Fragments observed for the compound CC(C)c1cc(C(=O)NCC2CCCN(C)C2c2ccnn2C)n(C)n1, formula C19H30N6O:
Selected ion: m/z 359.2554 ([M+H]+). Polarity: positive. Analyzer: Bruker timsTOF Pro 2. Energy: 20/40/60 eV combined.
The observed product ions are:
83.061 6
95.061 15
96.081 5
97.089 7
108.072 7
110.097 63
135.092 9
149.108 13
151.087 100
161.108 6
180.113 7
180.150 13
192.150 21
277.202 6
328.214 44
359.256 66
CCS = 197.7
